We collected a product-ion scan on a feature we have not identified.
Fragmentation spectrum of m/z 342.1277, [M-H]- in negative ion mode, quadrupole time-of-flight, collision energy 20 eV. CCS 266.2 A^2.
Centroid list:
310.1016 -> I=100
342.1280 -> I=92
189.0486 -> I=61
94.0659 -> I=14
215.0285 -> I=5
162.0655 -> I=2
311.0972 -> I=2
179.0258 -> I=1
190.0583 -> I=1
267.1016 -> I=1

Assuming [M-H]-, what neutral mass results? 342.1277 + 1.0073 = 343.1350 Da.
58 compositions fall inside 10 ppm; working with C18H21N3O2S (-1.4 ppm; RDBE 10).
Breaking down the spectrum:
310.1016 C17H16N3OS-, loss of methanol (CH4O)
215.0285 C11H7N2OS-, loss of C7H13NO
189.0486 C10H9N2S-, loss of C8H11NO2
94.0659 C6H8N-, loss of C12H12N2O2S
Confirmed: COCC1=CCN(C(=O)Nc2nc(Cc3ccccc3)cs2)CC1 (C18H21N3O2S).
